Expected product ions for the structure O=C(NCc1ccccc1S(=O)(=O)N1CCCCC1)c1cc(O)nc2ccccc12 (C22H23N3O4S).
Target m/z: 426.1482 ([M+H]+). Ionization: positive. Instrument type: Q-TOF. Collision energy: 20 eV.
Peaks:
(86.0968, 0.26);(172.0395, 0.42);(238.0901, 0.08);(341.0598, 0.66);(426.1489, 1.00).
